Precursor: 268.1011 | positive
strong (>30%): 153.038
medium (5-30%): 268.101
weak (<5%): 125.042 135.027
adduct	[M+H]+
neutral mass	267.0929
formula	C13H17NO3S
fragments	153.038 C8H9OS+, 135.027 C8H7S+
smiles	CC(C)c1ccsc1C(=O)N1CCC(C(=O)O)C1
instrument	Bruker timsTOF Pro 2
collision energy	20 eV
ccs	157.6
